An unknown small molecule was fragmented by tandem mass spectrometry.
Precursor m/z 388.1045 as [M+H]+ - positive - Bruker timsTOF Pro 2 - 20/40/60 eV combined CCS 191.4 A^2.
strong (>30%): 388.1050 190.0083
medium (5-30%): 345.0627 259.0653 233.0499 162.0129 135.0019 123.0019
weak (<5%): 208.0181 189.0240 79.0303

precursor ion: C18H16F2N5OS+
formula: C18H15F2N5OS
smiles: O=C(c1csc(-c2cnccn2)n1)N1CCN(c2cc(F)ccc2F)CC1
